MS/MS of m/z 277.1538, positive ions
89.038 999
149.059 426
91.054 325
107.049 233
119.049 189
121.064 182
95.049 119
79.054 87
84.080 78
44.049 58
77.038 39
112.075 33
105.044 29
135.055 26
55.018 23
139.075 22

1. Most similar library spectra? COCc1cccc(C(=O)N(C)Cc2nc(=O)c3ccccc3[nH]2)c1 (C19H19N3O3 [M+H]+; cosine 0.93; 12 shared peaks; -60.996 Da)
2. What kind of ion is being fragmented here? [M+H]+
3. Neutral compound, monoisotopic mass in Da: 276.1474
4. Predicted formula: C15H20N2O3
5. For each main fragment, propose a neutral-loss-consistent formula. 149.059 C9H9O2+, 91.054 C7H7+, 89.038 C7H5+
6. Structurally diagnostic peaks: 91.054 = benzyl/tropylium, 84.080 = tetrahydropyridinium (piperidine type), 77.038 = phenyl
7. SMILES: COCc1cccc(C(=O)NC2CCCN(C)C2=O)c1
8. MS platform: Orbitrap ID-X
9. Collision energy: NCE 60%
